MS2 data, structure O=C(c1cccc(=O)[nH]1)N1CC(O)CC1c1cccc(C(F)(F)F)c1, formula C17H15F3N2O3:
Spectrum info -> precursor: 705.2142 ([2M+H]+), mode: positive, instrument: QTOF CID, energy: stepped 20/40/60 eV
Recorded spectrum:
MZ: [353.1111, 181.0613, 335.0998, 122.0242, 163.0509, 315.0943, 94.0289, 177.0525]
height: [100, 46, 36, 21, 15, 11, 9, 3]
